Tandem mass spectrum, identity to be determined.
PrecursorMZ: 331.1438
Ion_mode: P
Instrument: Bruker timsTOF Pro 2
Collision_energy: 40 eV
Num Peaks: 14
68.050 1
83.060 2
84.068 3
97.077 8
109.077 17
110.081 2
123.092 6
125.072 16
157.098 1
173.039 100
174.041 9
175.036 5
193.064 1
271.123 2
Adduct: [M+H]+
Precursor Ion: C13H23N4O4S+
Fragments: 173.039 C6H9N2O2S+; 125.072 C6H9N2O+; 123.092 C7H11N2+; 109.077 C6H9N2+; 97.077 C5H9N2+
Formula: C13H22N4O4S
Name: 2-methoxy-1-{4-[(1,3,5-trimethyl-1H-pyrazol-4-yl)sulfonyl]piperazin-1-yl}ethan-1-one
Smiles: COCC(=O)N1CCN(S(=O)(=O)c2c(C)nn(C)c2C)CC1
